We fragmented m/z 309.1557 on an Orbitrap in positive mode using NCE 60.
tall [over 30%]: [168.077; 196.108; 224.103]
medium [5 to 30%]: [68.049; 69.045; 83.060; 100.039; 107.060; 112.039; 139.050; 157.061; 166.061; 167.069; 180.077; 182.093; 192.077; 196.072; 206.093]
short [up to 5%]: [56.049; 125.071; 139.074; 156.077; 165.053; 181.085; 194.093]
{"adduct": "[M+H]+", "formula": "C14H20N4O4", "smiles": "COc1cc(OC)nc(N2CCOC(C(=O)NC3CC3)C2)n1"}
